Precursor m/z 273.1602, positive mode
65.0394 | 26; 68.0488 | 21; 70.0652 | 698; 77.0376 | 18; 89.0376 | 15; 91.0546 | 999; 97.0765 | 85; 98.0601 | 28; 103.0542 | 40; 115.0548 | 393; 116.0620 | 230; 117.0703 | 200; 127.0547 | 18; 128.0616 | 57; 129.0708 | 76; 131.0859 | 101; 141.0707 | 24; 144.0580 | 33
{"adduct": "[M+H]+", "formula": "C16H20N2O2", "precursor_ion": "C16H21N2O2+", "fragments": "117.0703 C9H9+, 116.0620 C9H8+, 115.0548 C9H7+, 91.0546 C7H7+, 70.0652 C4H8N+", "smiles": "O=C(CC1CC1c1ccccc1)NC1CCCNC1=O", "name": "N-(2-oxopiperidin-3-yl)-2-[(1S,2R)-2-phenylcyclopropyl]acetamide", "instrument": "Bruker timsTOF Pro 2", "collision_energy": "60 eV", "ccs": "160.7"}
